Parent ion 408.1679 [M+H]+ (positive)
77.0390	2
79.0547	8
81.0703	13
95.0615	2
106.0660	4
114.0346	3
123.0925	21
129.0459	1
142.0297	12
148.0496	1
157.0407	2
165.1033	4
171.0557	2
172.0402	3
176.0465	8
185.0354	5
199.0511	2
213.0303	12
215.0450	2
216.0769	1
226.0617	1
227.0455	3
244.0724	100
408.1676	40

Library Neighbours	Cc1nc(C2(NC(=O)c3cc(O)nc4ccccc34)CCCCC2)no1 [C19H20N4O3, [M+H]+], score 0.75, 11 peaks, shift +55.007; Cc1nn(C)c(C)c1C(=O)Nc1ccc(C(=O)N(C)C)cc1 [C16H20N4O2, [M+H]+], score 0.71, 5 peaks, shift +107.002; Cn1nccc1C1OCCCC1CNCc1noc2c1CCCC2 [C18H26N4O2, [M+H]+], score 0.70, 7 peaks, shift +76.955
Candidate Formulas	C14H26F4N3O4P (+2.3 ppm), C21H21N5O4 (+3.1 ppm), C21H26FNO4S (+9.7 ppm); 128 CHNOPSFCl formulas within 10 ppm
Formula	C21H21N5O4
Fragments	244.0724 C12H10N3O3+, 123.0925 C7H11N2+, 81.0703 C6H9+
Groups	amide, pyridine, furan
Smiles	Cc1nc(C2(NC(=O)c3cc(-c4ccco4)nc4onc(C)c34)CCCCC2)no1
Instrument	Bruker timsTOF Pro 2
Collision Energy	20/40/60 eV combined
Ccs	199.3
